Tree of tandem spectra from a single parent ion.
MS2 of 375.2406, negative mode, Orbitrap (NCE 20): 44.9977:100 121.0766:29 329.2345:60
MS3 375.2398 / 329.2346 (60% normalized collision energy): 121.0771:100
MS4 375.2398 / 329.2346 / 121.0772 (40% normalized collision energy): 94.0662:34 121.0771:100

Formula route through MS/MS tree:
C20H31N4O3-, minus CH2O2 gives C19H29N4O-, minus C12H20N2O gives C7H9N2-
- Which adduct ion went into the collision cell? [M+HCOO]-
- what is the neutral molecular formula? C19H30N4O
- What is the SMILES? Cc1ccc(NC(=O)NCC2CCCN2C2CCCCC2)c(C)n1
